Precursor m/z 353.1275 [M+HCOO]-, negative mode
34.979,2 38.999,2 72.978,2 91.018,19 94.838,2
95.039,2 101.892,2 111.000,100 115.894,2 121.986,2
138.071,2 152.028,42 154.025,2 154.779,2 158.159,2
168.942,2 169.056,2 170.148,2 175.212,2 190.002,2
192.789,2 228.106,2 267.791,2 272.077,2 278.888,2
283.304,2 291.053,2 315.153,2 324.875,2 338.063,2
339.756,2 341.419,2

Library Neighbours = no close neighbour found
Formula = C16H21ClN2O2
Smiles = CC(NC(=O)NC1CC12CCOCC2)c1ccc(Cl)cc1
Name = 1-[(1S)-1-(4-chlorophenyl)ethyl]-3-{6-oxaspiro[2.5]octan-1-yl}urea
Instrument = Bruker timsTOF Pro 2
Collision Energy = 60 eV
Ccs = 183.8
